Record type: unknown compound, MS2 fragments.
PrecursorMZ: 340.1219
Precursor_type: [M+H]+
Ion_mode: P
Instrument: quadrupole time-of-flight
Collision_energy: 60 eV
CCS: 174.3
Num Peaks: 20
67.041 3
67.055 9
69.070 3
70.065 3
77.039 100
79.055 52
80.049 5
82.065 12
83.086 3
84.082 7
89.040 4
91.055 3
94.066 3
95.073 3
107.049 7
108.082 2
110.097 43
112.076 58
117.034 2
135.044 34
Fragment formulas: 135.044 C8H7O2+, 112.076 C6H10NO+, 110.097 C7H12N+, 84.082 C5H10N+, 82.065 C5H8N+, 79.055 C6H7+, 77.039 C6H5+, 67.055 C5H7+
How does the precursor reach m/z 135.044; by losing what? C8H15NO3S
Proposed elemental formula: C16H21NO5S
Give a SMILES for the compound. Cc1ccc(S(=O)(=O)N2CC3(CCC3)OCC2C)cc1C(=O)O
Exam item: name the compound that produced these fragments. 2-methyl-5-({7-methyl-5-oxa-8-azaspiro[3.5]nonan-8-yl}sulfonyl)benzoic acid
